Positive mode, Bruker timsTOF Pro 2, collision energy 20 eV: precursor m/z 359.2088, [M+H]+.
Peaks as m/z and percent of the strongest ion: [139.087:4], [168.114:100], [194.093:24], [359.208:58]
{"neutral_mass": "358.2005", "precursor_ion": "C19H27N4O3+", "formula": "C19H26N4O3", "rdbe": "9", "groups": "phenol; urea; benzene ring; piperidine", "smiles": "Cc1noc(C2CCCN(C(=O)NC(C)CCc3ccc(O)cc3)C2)n1"}
